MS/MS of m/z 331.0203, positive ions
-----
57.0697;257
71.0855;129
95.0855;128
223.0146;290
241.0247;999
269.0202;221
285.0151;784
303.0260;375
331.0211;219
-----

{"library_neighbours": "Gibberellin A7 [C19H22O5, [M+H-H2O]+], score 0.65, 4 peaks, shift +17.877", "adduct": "[M+H]+", "neutral_mass": "330.0124", "formula": "C14H6N2O8", "fragments": "303.0260 C13H7N2O7+, 285.0151 C13H5N2O6+, 269.0202 C13H5N2O5+, 241.0247 C12H5N2O4+, 223.0146 C12H3N2O3+", "neutral_losses": "CO (carbon monoxide) to 303.0260; CH2O2 (formic acid (or H2O + CO)) to 285.0151", "np_class": "Alkaloids / Nicotinic acid alkaloids / Pyridine alkaloids", "smiles": "c1c(C(=O)O)nc2c(c1C(=O)O)-c1[nH]c(C(=O)O)cc1C(=O)C2=O", "name": "pyrroloquinoline quinone", "instrument": "Orbitrap ID-X", "collision_energy": "NCE 30%"}
